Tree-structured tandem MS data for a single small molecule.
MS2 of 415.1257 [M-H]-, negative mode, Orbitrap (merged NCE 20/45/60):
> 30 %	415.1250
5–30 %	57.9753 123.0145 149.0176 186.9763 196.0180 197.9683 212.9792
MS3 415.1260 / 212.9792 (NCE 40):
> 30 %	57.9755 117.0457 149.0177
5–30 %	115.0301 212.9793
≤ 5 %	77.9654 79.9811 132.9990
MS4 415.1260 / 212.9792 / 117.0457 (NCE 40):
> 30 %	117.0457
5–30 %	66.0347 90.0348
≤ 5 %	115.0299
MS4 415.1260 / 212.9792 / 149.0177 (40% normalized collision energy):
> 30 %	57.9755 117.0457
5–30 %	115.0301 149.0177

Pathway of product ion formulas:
C20H23N4O2S2-, minus C13H18N2 gives C7H5N2O2S2-, minus O2S gives C7H5N2S-
Q: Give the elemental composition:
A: C20H24N4O2S2
Q: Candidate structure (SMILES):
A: NS(=O)(=O)c1ccc(NC(=S)N2CCN(CC=Cc3ccccc3)CC2)cc1
